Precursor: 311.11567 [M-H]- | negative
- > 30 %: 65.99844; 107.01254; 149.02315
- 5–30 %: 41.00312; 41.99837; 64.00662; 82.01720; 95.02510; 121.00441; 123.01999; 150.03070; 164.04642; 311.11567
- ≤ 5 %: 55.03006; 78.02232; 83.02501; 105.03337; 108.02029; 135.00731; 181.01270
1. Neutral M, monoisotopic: 312.1222
2. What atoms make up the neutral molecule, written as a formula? C16H16N4O3
3. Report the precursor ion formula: C16H15N4O3-
4. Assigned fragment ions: 150.03070 C6H4N3O2-, 149.02315 C6H3N3O2-, 121.00441 C5HN2O2-, 107.01254 C4HN3O-, 41.00312 C2HO-
5. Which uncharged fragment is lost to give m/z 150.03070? C10H11NO
6. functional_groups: amide, benzene ring, pyrimidine
7. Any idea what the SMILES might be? Cc1cccc(C)c1NC(=O)Cn1cnc2onc(C)c2c1=O
8. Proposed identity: N-(2,6-DIMETHYLPHENYL)-2-{3-METHYL-4-OXO-4H,5H-[1,2]OXAZOLO[5,4-D]PYRIMIDIN-5-YL}ACETAMIDE
9. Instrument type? Orbitrap ID-X, MSn scans merged into one pseudo-MS2
10. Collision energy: NCE 20/30/40/60 merged
